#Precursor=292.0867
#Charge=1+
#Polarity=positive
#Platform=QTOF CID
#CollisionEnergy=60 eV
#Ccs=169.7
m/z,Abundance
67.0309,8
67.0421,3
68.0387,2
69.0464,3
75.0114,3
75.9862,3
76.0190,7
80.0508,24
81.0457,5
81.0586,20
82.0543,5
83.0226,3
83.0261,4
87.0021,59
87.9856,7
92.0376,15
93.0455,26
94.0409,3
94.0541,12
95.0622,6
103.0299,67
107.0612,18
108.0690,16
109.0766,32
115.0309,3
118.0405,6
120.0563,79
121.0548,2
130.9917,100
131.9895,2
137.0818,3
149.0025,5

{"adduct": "[M+H]+", "formula": "C12H13N5O2S", "smiles": "CC(C)n1cnc(S(=O)(=O)Nc2cc(C#N)ccn2)c1"}
